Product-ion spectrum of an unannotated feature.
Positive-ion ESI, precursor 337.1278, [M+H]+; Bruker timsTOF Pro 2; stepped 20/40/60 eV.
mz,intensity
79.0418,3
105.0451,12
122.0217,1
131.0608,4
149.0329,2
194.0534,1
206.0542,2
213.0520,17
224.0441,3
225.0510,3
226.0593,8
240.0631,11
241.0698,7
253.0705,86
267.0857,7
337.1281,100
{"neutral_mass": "336.1198", "precursor_ion": "C16H16F3N4O+", "fragments": "253.0705 C11H8F3N4+; 241.0698 C10H8F3N4+; 226.0593 C10H7F3N3+", "formula": "C16H15F3N4O", "smiles": "OC12CCN(c3cc(C(F)(F)F)nc(-c4ccncc4)n3)CC1C2"}
